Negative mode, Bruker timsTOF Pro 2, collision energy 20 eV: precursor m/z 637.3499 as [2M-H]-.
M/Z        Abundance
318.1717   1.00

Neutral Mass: 319.1784
Formula: C18H25NO4
